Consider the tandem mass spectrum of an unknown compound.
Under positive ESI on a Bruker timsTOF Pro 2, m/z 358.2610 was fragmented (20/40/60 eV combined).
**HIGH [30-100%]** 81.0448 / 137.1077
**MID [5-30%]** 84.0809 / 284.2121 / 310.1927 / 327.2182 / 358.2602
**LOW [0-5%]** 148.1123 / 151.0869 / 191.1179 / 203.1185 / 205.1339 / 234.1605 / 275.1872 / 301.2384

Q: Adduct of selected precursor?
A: [M+H]+
Q: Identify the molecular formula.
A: C20H31N5O
Q: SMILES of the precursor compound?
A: c1(C(=O)NC)ccc(C2CCCCN2Cc2cnn(CC(C)C)c2)n1C
Q: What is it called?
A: N,1-dimethyl-5-(1-{[1-(2-methylpropyl)-1H-pyrazol-4-yl]methyl}piperidin-2-yl)-1H-pyrrole-2-carboxamide
